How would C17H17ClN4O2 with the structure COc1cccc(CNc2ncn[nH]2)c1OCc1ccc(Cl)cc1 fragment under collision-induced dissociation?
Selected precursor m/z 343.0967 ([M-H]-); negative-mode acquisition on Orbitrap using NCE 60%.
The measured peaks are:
82.028 100
185.045 34
93.020 12
95.035 9
203.056 6
134.024 5
201.040 4
147.031 3
